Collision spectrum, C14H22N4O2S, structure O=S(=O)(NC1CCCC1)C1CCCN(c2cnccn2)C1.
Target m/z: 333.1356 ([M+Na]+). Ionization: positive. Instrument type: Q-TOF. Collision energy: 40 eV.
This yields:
84.054;10 | 96.055;15 | 108.056;18 | 113.083;30 | 135.060;14 | 139.062;12 | 162.103;100 | 163.092;62
Ion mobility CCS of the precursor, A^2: 177.2
